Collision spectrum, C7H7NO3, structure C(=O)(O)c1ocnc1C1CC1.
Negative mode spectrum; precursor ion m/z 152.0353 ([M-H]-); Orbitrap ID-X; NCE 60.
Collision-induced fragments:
|| Ion m/z || INTENSITY || assignment ||
|| 40.0188 || 10 || C2H2N- ||
|| 41.0028 || 65 ||  ||
|| 41.9981 || 9 ||  ||
|| 52.0188 || 10 || C3H2N- ||
|| 80.0501 || 5 || C5H6N- ||
|| 81.0340 || 100 ||  ||
|| 108.0449 || 25 || C6H6NO- ||
